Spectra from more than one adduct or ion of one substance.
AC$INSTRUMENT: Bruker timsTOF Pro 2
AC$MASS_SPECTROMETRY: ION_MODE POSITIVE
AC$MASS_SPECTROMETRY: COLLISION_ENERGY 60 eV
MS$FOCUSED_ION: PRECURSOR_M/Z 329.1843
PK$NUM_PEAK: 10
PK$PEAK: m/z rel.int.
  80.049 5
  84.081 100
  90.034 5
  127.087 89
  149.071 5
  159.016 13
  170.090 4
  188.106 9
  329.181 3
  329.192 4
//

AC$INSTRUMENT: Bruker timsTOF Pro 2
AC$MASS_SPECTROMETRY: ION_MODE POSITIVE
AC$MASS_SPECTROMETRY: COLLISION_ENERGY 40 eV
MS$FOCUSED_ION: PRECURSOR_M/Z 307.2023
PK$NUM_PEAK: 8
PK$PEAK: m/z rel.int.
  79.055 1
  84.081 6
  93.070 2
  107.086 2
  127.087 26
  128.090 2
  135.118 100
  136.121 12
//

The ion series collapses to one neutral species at 306.1951 from 329.1843 as [M+Na]+, 306.1950 from 307.2023 as [M+H]+.
Q: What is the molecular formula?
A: C17H26N2O3
Q: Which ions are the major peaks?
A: from the [M+H]+ precursor, 135.118 C10H15+, 127.087 C6H11N2O+, 84.081 C5H10N+
Q: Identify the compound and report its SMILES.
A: NC(=O)N1CCCC1COC(=O)C12CC3CC(CC(C3)C1)C2
Q: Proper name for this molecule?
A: (1-carbamoylpyrrolidin-2-yl)methyl adamantane-1-carboxylate
